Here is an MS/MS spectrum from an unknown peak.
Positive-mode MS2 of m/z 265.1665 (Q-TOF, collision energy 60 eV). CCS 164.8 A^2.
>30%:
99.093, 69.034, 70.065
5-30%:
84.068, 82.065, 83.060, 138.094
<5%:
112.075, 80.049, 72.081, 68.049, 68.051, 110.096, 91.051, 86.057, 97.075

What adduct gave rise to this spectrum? [M+H]+
Formula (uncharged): C13H20N4O2
Candidate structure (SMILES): CCc1nnc(CN2CCN(C(=O)C3CC3)CC2)o1
Compound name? 1-cyclopropanecarbonyl-4-[(5-ethyl-1,3,4-oxadiazol-2-yl)methyl]piperazine
